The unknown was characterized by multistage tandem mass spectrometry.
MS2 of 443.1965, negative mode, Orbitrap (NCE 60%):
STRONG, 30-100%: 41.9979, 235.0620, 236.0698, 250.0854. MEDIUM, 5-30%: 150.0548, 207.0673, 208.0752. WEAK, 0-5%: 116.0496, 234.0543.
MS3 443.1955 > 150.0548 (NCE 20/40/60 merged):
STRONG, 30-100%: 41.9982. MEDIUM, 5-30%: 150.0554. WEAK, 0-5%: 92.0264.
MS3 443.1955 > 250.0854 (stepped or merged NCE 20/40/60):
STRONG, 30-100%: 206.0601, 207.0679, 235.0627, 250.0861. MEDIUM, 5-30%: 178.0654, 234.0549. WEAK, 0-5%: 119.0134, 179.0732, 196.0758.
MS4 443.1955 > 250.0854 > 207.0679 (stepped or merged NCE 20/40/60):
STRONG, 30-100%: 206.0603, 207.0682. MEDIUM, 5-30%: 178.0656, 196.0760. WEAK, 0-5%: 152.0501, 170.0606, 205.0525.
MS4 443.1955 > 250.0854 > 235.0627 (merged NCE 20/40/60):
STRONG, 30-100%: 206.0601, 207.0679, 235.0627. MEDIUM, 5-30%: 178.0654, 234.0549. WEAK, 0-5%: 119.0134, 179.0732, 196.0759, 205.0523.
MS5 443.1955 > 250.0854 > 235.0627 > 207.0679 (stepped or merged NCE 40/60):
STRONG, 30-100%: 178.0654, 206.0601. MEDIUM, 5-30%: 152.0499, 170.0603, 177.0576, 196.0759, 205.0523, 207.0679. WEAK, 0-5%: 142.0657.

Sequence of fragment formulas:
C27H27N2O4- -(C11H15NO2)-> C16H12NO2- -(C2H3O)-> C14H9NO-
C27H27N2O4- -(C11H15NO2)-> C16H12NO2- -(CH3)-> C15H9NO2- -(CO)-> C14H9NO-
{"adduct": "[M-H]-", "formula": "C27H28N2O4", "smiles": "O(CC)c1ccc(C(CNC(=O)c2cccc(OC)c2)c2c[nH]c3ccccc23)cc1OC"}
